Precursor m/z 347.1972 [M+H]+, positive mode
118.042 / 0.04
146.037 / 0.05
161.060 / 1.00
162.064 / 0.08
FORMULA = C19H26N2O4
SMILES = COc1cccc2cc(CNC(C)(C)C(=O)N3CCC(O)CC3)oc12
NAME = 1-(4-hydroxypiperidin-1-yl)-2-{[(7-methoxy-1-benzofuran-2-yl)methyl]amino}-2-methylpropan-1-one
INSTRUMENT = Bruker timsTOF Pro 2
COLLISION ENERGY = 40 eV
CCS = 189.9
